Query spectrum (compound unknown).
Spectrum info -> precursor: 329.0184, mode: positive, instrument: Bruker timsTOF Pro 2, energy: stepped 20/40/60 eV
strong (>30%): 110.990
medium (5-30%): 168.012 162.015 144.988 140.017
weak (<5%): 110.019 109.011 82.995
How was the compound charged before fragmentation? [M+H]+. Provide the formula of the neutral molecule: C13H13ClN2O2S2. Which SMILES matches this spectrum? O=C(CNC(=O)c1cccs1)NCCc1ccc(Cl)s1.
